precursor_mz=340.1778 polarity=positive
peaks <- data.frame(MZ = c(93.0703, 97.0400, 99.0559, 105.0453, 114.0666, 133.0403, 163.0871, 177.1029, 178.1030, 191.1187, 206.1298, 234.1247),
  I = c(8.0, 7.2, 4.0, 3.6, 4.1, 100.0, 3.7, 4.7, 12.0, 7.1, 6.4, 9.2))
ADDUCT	[M+H]+
FORMULA	C18H21N5O2
PRECURSOR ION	C18H22N5O2+
FRAGMENTS	234.1247 C12H16N3O2+; 206.1298 C11H16N3O+; 191.1187 C11H15N2O+; 177.1029 C10H13N2O+; 133.0403 C7H5N2O+; 99.0559 C4H7N2O+; 97.0400 C4H5N2O+; 93.0703 C7H9+
SMILES	CCc1nnc(C23CCCC2CN(C(=O)c2ccc(C#N)n2C)C3)o1
INSTRUMENT	Bruker timsTOF Pro 2
COLLISION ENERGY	40 eV
CCS	183.3
